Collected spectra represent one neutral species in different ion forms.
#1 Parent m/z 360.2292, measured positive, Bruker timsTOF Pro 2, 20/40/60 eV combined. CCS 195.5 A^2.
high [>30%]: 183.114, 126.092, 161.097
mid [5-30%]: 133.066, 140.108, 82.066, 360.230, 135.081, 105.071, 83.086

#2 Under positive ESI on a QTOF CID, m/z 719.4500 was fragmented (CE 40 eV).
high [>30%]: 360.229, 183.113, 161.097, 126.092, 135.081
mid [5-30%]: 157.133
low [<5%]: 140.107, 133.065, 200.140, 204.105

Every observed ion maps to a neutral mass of 359.2219 from 360.2292 as [M+H]+, 359.2214 from 719.4500 as [2M+H]+.
Formula: C20H29N3O3
Fragments: from the [M+H]+ precursor, 183.114 C9H15N2O2+; 161.097 C11H13O+; 140.108 C8H14NO+; 133.066 C9H9O+; 126.092 C7H12NO+
Smiles: CCOc1ccc(C2CC2NC(=O)N2CCC(CC(=O)NC)CC2)cc1
